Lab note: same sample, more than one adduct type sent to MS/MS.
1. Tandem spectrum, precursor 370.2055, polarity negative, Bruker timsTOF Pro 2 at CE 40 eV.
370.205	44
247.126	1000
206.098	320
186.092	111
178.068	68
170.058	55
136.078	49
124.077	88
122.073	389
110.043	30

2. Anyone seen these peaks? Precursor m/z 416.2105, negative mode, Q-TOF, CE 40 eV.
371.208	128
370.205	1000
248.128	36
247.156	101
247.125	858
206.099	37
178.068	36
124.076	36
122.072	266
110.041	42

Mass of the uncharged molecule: 371.2128 from 370.2055 as [M-H]-; 371.2123 from 416.2105 as [M+HCOO]-.
Formula	C20H26FN5O
Fragments	from the [M-H]- precursor, 247.126 C14H16FN2O-, 178.068 C10H9FNO-, 136.078 C8H10NO-, 124.077 C7H10NO-, 122.073 C6H8N3-
Smiles	CC(C)(NC(=O)C1CCN(c2ccccc2F)C1)c1nnc2n1CCCC2
